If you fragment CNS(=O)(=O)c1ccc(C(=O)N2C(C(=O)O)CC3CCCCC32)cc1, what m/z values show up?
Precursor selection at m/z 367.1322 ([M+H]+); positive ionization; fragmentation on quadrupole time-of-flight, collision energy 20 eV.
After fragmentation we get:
124.1127:331, 134.0606:26, 135.0813:32, 198.0223:845, 215.0489:91, 321.1270:1000, 349.1224:24, 367.1329:521
